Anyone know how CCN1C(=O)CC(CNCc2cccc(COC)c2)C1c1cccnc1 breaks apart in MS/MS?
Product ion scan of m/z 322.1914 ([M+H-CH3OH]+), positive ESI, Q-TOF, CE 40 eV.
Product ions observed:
Abundant (above 30% of base peak) | 105.070 [C8H9+]
Less abundant (5-30%) | 77.039 [C6H5+], 79.055 [C6H7+], 103.054 [C8H7+], 135.093 [C8H11N2+], 146.061 [C9H8NO+]
